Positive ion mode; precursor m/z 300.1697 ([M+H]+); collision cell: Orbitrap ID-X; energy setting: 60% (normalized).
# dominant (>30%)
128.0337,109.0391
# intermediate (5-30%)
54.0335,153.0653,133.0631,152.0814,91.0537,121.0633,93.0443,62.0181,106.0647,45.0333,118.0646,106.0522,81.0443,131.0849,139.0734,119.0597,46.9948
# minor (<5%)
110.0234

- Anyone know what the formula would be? C17H21N3O2
- Assign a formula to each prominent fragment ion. 153.0653 C7H9N2O2+; 109.0391 C5H5N2O+; 54.0335 C3H4N+
- Any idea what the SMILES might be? CCC1CN(c2ccccc2)CCN1C(=O)c1coc(C)n1
